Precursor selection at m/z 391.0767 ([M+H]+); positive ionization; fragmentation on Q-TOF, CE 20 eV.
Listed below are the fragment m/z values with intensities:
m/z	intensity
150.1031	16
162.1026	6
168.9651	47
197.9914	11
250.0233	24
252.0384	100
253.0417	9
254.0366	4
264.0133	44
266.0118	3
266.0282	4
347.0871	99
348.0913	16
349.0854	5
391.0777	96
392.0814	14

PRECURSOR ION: C17H20BrN4O2+
FRAGMENTS: 347.0871 C16H20BrN4+, 252.0384 C12H15BrN+, 250.0233 C12H13BrN+, 197.9914 C8H9BrN+, 168.9651 C7H6Br+, 162.1026 C9H12N3+, 150.1031 C8H12N3+
FORMULA: C17H19BrN4O2
RDBE: 10
SMILES: O=C(O)c1ccc(NC2CCN(Cc3ccc(Br)cc3)CC2)nn1
